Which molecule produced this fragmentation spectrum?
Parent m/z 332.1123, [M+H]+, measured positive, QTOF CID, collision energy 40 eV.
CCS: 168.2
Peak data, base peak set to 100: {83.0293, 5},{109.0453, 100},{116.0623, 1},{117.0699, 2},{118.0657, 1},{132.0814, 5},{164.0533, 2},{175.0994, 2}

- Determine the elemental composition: C18H18FNO2S
- Which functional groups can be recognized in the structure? amide, benzene ring, aryl fluoride
- Structural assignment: O=C(CS(=O)Cc1ccc(F)cc1)N1CCc2ccccc2C1
- Proper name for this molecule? 2-[(4-fluorophenyl)methanesulfinyl]-1-(1,2,3,4-tetrahydroisoquinolin-2-yl)ethan-1-one
